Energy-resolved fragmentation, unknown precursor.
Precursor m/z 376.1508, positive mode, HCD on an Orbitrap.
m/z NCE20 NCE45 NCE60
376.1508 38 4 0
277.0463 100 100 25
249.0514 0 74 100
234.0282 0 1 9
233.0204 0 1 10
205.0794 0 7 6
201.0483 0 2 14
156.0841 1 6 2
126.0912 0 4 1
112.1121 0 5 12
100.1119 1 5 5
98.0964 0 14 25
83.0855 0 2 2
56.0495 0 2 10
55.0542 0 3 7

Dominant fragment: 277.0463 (C13H13N2OS2+) at low energy, 249.0514 (C12H13N2S2+) at high energy.
PRECURSOR_TYPE: [M+H]+. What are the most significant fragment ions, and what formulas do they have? 277.0463 C13H13N2OS2+; 249.0514 C12H13N2S2+; 201.0483 C11H9N2S+; 112.1121 C7H14N+; 98.0964 C6H12N+; 56.0495 C3H6N+. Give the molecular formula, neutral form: C19H25N3OS2. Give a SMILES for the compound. CC1CCN(C(=O)CSc2ncnc3sc4c(c23)CCC(C)C4)CC1.
